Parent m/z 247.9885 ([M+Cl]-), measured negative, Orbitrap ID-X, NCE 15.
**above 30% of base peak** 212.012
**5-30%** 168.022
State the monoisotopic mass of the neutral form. 213.0193
Give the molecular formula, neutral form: C9H8ClNO3
Annotated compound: 2-[(4-chlorophenyl)carbonylamino]acetic acid
SMILES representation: O=C(O)CNC(=O)c1ccc(Cl)cc1
